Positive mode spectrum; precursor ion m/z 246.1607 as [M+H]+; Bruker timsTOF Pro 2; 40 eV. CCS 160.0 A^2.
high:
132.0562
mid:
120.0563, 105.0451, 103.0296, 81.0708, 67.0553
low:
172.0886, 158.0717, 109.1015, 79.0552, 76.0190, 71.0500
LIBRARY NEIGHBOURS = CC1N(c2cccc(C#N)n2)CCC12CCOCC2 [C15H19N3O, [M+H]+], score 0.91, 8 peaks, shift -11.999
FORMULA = C14H19N3O
FRAGMENTS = 132.0562 C7H6N3+, 105.0451 C6H5N2+, 103.0296 C6H3N2+
RDBE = 7
GROUPS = nitrile; pyridine
SMILES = N#Cc1ccc(NCCCC2CCCCO2)nc1
NAME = 6-{[3-(oxan-2-yl)propyl]amino}pyridine-3-carbonitrile
